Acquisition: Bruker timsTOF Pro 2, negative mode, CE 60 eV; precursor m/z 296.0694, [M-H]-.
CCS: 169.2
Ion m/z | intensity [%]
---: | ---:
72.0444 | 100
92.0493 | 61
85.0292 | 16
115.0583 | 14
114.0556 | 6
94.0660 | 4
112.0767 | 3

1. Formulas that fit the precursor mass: C14H16ClNO4 (-0.4 ppm), C12H12FN3O5 (+1.9 ppm), C11H17ClFNO5 (-4.2 ppm), C13H13F2N3OS (+6.5 ppm), C20H11NO2 (-7.7 ppm); 41 CHNOPSFCl formulas within 10 ppm
2. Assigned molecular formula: C14H16ClNO4
3. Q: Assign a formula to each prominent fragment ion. 114.0556 C5H8NO2-; 112.0767 C6H10NO-; 94.0660 C6H8N-; 92.0493 C6H6N-; 85.0292 C4H5O2-; 72.0444 C3H6NO-
4. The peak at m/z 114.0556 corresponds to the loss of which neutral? C9H7ClO2
5. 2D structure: O=C(O)CN(C(=O)COCc1ccccc1Cl)C1CC1
